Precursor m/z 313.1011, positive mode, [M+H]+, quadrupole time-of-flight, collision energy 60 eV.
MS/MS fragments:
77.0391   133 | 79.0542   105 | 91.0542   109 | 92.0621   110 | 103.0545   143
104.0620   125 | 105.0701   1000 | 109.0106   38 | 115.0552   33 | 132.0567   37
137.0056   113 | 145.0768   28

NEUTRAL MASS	312.0932
CANDIDATE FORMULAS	C25H12 (-0.2 ppm), C11H22Cl2N4S (-1.3 ppm), C17H16N2O2S (+1.8 ppm); 58 CHNOPSFCl formulas within 10 ppm
FORMULA	C17H16N2O2S
FRAGMENTS	137.0056 C7H5OS+; 105.0701 C8H9+; 104.0620 C8H8+; 103.0545 C8H7+; 92.0621 C7H8+; 91.0542 C7H7+; 79.0542 C6H7+; 77.0391 C6H5+
SMILES	Cc1ccccc1Cc1nnc(CSc2ccccc2O)o1
NAME	2-[({5-[(2-methylphenyl)methyl]-1,3,4-oxadiazol-2-yl}methyl)sulfanyl]phenol
